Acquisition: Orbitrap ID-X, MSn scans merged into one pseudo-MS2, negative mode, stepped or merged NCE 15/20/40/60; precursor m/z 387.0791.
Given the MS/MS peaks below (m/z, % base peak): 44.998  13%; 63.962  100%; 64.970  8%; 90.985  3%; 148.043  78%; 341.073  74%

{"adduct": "[M+HCOO]-", "precursor_ion": "C16H20ClN2O5S-", "neutral_losses": "CH2O2 (formic acid from the adduct) to 341.073", "formula": "C15H19ClN2O3S", "rdbe": "7", "groups": "sulfone; urea; benzene ring; aryl chloride", "smiles": "O=C(NC1CCc2c(Cl)cccc21)N1CCCS(=O)(=O)CC1"}
